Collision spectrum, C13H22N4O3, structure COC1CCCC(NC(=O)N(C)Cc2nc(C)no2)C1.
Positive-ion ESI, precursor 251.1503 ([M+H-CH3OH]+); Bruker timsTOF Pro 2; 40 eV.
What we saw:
medium (5-30%):
77.0367 85.0399
tall (above 30% of base peak):
83.0239
Collision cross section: 154.4
